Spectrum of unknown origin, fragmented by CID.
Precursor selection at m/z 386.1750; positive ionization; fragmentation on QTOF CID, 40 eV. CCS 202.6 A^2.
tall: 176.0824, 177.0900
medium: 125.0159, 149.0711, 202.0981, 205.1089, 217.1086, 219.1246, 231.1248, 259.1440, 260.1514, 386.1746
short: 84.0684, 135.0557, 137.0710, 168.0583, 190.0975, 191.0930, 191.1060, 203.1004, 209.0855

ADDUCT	[M+H]+
FORMULA	C20H24ClN5O
SMILES	Cc1oc2nc(CN3CCN(Cc4ccc(Cl)cc4)CC3)nc(N)c2c1C
